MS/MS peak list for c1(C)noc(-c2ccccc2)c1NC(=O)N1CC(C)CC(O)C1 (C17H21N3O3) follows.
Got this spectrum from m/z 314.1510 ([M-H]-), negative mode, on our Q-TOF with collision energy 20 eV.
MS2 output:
| m/z | I(rel) | ion |
| ---: | ---: | ---: |
| 131.033 | 7 |  |
| 131.037 | 45 |  |
| 132.047 | 15 |  |
| 146.063 | 10 | C9H8NO- |
| 149.071 | 6 |  |
| 160.040 | 100 |  |
| 172.064 | 36 | C10H8N2O- |
| 173.071 | 31 | C10H9N2O- |
| 270.162 | 23 | C16H20N3O- |
| 296.143 | 7 |  |
| 314.152 | 61 | C17H20N3O3- |
